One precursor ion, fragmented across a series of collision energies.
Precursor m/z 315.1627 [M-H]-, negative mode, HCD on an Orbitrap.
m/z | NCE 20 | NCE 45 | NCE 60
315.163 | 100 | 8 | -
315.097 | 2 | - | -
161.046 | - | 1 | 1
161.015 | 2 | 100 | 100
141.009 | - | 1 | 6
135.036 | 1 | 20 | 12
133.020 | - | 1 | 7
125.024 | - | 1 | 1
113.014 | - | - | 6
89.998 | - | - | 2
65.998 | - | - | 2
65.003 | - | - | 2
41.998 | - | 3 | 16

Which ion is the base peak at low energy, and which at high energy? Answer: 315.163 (C17H20FN4O-) and 161.015 (C8H2FN2O-), respectively.
Question: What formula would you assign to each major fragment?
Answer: 161.015 C8H2FN2O-; 135.036 C7H4FN2-; 41.998 CNO-
Question: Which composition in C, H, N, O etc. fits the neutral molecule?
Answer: C17H21FN4O
Question: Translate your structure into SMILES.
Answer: N#Cc1cc(NC(=O)N2CCC(CN3CCCC3)C2)ccc1F
